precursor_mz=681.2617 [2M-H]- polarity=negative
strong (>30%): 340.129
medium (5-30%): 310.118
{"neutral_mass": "341.1351", "formula": "C16H18F3N3O2", "instrument": "Bruker timsTOF Pro 2", "collision_energy": "stepped 20/40/60 eV", "ccs": "254.2"}
